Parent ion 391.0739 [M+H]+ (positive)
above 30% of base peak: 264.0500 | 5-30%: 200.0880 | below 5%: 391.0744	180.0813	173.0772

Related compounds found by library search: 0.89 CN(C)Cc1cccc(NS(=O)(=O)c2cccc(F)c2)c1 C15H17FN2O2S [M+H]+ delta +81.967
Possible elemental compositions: C16H14F4N2O3S (+1.3 ppm), C19H19O5PS (-6.3 ppm), C19H11FN6OS (-8.4 ppm); 215 CHNOPSFCl formulas within 10 ppm
Give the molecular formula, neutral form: C16H14F4N2O3S
Substructures: amide, aniline nitrogen, sulfonamide, benzene ring, trifluoromethyl, aryl fluoride
Putative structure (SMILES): CN(Cc1cccc(NS(=O)(=O)c2ccccc2F)c1)C(=O)C(F)(F)F
Instrument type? Bruker timsTOF Pro 2
Collision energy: 20 eV
CCS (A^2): 172.6
